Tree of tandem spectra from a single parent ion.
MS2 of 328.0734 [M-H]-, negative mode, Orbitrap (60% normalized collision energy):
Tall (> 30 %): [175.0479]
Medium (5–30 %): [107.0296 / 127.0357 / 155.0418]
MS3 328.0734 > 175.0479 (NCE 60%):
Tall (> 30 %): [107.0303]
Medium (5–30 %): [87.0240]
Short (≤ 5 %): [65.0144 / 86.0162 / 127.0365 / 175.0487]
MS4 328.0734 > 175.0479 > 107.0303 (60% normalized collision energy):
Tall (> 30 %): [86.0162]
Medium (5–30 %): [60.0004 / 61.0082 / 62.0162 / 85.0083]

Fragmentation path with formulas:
C14H13F3N3OS- -(C7H7NOS)-> C7H6F3N2-
Q: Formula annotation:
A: C14H14F3N3OS
Q: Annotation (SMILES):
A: O=C(NCCn1nc(C(F)(F)F)cc1C1CC1)c1ccsc1
